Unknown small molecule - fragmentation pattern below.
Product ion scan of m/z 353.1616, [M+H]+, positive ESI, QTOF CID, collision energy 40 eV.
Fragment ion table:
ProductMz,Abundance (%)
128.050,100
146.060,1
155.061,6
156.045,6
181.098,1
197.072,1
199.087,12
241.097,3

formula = C19H20N4O3
groups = amide, benzene ring, pyridine, morpholine
smiles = C1COC(c2nnc(C(C)C)o2)CN1C(=O)c1ccc2ccccc2n1
name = 2-{2-[5-(propan-2-yl)-1,3,4-oxadiazol-2-yl]morpholine-4-carbonyl}quinoline
